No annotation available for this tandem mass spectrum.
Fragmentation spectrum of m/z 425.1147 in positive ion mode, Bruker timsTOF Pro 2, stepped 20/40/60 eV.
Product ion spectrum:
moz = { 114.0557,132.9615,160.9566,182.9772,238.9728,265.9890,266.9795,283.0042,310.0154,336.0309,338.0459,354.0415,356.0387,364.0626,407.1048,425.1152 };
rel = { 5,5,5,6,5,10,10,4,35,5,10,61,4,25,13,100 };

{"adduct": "[M+H]+", "neutral_mass": "424.1069", "precursor_ion": "C19H23Cl2N4O3+", "fragments": "364.0626 C17H16Cl2N3O2+; 354.0415 C15H14Cl2N3O3+; 310.0154 C13H10Cl2N3O2+", "formula": "C19H22Cl2N4O3", "rdbe": "10", "groups": "amide, alcohol, tertiary amine, benzene ring, piperazine, aryl chloride", "smiles": "n1nc(C(=O)N2CCN(CCO)C(C)(C)C2)ccc1Oc1cccc(Cl)c1Cl"}
